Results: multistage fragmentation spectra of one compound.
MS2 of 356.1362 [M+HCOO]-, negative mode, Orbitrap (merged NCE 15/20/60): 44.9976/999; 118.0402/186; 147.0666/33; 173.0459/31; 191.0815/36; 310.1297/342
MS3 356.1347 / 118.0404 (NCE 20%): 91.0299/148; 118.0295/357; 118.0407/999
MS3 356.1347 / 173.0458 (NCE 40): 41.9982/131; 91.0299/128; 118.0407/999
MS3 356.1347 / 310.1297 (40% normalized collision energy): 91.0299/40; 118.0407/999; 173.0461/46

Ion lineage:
C17H18N5O4-, minus C11H14N2O4 gives C6H4N3-
C17H18N5O4-, minus C9H13NO3 gives C8H5N4O-
C17H18N5O4-, minus CH2O2 gives C16H16N5O2-
formula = C16H17N5O2
smiles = COc1ccc(CNC(=O)NCc2nnc3ccccn23)cc1
